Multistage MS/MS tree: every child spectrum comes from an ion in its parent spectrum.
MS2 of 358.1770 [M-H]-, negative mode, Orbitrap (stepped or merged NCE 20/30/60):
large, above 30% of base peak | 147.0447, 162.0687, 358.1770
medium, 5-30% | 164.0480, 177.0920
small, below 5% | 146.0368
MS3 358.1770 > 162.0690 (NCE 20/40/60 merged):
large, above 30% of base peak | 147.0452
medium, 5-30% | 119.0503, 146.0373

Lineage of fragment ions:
C19H24N3O4- -(C9H14N3O2)-> C10H10O2-
FORMULA: C19H25N3O4
SMILES: COc1cc2c(cc1OC)C(CC(=O)O)N(Cc1cn(C)nc1C)CC2
